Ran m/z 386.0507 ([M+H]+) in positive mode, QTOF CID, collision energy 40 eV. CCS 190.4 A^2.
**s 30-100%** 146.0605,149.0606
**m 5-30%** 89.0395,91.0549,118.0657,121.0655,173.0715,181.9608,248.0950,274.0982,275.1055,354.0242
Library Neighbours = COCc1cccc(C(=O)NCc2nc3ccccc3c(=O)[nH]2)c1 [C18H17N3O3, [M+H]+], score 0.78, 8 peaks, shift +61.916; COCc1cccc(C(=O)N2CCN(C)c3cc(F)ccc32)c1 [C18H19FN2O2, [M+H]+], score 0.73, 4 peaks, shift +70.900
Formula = C18H16BrN3O2
Fragments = 354.0242 C17H13BrN3O+; 275.1055 C17H13N3O+; 274.0982 C17H12N3O+; 149.0606 C9H9O2+; 146.0605 C9H8NO+; 121.0655 C8H9O+; 91.0549 C7H7+; 89.0395 C7H5+
Diagnostic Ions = 91.0549 = benzyl/tropylium
Smiles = COCc1cccc(C(=O)Nc2cnn(-c3ccccc3Br)c2)c1
